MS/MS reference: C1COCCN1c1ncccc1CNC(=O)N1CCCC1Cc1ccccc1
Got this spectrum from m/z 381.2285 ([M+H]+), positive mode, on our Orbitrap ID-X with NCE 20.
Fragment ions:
ms2 = [(162.128, 379, "C11H16N+"), (165.102, 453, "C9H13N2O+"), (177.102, 259, "C10H13N2O+"), (188.107, 131, "C12H14NO+"), (220.108, 999, "C11H14N3O2+"), (381.229, 73, "C22H29N4O2+")]
